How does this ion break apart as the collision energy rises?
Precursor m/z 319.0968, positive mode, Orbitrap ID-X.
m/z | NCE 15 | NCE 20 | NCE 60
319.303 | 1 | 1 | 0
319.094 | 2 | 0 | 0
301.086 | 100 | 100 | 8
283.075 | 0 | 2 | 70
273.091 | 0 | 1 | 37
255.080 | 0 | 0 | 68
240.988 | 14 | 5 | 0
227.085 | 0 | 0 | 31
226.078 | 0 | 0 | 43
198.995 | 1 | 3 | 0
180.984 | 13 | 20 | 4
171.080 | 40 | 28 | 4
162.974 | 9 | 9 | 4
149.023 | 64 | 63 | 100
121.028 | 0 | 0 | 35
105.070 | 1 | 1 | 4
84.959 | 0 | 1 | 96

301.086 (C20H13O3+) dominates at low energy and 149.023 (C8H5O3+) at high energy.
1. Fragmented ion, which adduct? [M+H]+
2. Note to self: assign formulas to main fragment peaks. 301.086 C20H13O3+; 283.075 C20H11O2+; 273.091 C19H13O2+; 255.080 C19H11O+; 227.085 C18H11+; 226.078 C18H10+; 171.080 C12H11O+; 149.023 C8H5O3+
3. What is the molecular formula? C20H14O4
4. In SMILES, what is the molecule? O=C(O)c1ccccc1C(=O)c1ccc(O)c(-c2ccccc2)c1
5. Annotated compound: Fendizoic acid
